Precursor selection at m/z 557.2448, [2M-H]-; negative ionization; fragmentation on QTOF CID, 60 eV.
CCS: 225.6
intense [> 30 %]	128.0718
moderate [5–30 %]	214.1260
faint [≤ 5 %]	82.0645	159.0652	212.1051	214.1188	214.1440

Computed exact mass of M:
279.1271
Top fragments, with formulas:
128.0718 C6H10NO2-
Calculated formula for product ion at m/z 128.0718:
C6H10NO2-
Molecular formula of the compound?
C15H18FNO3
Calculate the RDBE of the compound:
7
Detected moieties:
carboxylic acid; amide; benzene ring; piperidine; aryl fluoride
Candidate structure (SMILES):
CC(C(=O)N1CCCCC1C(=O)O)c1ccccc1F
